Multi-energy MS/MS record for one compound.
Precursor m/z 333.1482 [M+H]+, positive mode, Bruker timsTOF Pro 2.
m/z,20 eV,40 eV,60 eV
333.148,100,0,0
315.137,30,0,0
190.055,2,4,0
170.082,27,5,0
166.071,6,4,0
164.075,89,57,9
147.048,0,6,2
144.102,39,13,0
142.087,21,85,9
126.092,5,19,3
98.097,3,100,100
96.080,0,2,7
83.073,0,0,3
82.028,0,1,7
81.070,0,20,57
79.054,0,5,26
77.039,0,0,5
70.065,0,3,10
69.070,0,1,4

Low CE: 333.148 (C14H25N2O5S+) most intense. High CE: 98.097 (C6H12N+) most intense.
What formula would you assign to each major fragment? 315.137 C14H23N2O4S+, 170.082 C8H12NO3+, 164.075 C6H14NO2S+, 144.102 C7H14NO2+, 142.087 C7H12NO2+, 126.092 C7H12NO+, 98.097 C6H12N+, 81.070 C6H9+. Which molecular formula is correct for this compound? C14H24N2O5S. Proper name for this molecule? 1-{[(1,1-dioxo-1lambda6-thian-2-yl)methyl]carbamoyl}-5-methylpiperidine-3-carboxylic acid. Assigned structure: CC1CC(C(=O)O)CN(C(=O)NCC2CCCCS2(=O)=O)C1.
